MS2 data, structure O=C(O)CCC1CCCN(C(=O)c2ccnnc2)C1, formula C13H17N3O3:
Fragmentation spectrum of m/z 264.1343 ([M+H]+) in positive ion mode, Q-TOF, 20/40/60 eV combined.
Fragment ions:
TALL, >30%: 264.134
MEDIUM, 5-30%: 81.045; 82.029; 96.081; 107.024; 109.040; 156.102; 202.098; 246.124
SHORT, <5%: 94.065; 95.086; 110.097; 138.092
